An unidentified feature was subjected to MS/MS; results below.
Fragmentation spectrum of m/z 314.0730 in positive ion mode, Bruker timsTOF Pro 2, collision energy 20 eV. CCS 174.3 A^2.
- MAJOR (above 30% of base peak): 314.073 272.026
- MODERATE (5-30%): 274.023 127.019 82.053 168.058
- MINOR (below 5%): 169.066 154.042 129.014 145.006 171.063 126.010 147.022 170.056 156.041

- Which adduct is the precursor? [M+H]+
- Molecular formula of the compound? C13H16ClN3O2S
- Propose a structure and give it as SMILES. CC(C)N(c1ccc(Cl)cc1)S(=O)(=O)c1cnn(C)c1
